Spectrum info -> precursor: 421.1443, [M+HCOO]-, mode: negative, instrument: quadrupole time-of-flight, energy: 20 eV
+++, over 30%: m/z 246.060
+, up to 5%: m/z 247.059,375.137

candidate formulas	C19H30ClFS2 (-0.1 ppm), C19H24N2O4S (+1.1 ppm), C16H28ClF3O2S (+2.7 ppm), C12H25FN2O10 (-8.6 ppm), C14H22ClFN6O3 (+9.3 ppm); 109 CHNOPSFCl formulas within 10 ppm
formula	C19H24N2O4S
fragments	375.137 C19H23N2O4S-; 246.060 C13H12NO2S-
smiles	Cc1ccc(S(=O)(=O)N(CCC(=O)NCC(C)O)c2ccccc2)cc1
